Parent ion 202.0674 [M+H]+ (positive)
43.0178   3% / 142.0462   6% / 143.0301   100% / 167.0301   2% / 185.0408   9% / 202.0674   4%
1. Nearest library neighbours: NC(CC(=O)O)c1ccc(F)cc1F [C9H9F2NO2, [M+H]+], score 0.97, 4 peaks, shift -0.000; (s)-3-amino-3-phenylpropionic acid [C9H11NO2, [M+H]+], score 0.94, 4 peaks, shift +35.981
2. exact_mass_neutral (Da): 201.0601
3. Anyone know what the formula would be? C9H9F2NO2
4. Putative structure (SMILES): NC(CC(=O)O)c1c(F)cccc1F
5. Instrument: Orbitrap ID-X
6. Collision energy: NCE 20%
